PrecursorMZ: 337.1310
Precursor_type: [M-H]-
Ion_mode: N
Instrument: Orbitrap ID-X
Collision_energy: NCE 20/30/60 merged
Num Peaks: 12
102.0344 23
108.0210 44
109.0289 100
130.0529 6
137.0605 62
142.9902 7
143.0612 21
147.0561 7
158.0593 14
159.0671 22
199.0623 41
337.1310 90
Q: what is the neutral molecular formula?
C18H18N4O3
What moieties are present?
amide; benzene ring
2D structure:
CCOc1ccccc1OCC(=O)NN=C1N=C(N)c2ccccc21
